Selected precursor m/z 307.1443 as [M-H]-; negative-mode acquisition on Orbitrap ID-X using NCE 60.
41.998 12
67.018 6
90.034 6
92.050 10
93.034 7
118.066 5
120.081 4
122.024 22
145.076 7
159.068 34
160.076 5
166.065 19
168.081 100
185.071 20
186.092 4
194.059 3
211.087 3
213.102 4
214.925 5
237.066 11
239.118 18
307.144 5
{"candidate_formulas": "C9H18F2N8O2 (-1.6 ppm), C12H17FN8O (+2.1 ppm), C11H21F5N2O2 (-2.4 ppm), C19H20N2O2 (-2.9 ppm), C13H25ClN2O4 (+4.2 ppm); 13 CHNOPSFCl formulas within 5 ppm", "formula": "C19H20N2O2", "fragments": "185.071 C11H9N2O-, 168.081 C12H10N-, 159.068 C10H9NO-", "groups": "amide, benzene ring", "smiles": "CCN(C(=O)c1cccc(NC(=O)C2CC2)c1)c1ccccc1"}
